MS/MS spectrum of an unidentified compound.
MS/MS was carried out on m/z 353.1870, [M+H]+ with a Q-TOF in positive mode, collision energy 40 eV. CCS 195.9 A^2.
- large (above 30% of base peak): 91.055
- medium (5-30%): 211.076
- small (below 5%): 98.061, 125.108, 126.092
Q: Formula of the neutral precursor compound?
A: C21H24N2O3
Q: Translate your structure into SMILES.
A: O=C(NCCCN1CCCC1=O)c1ccc(OCc2ccccc2)cc1
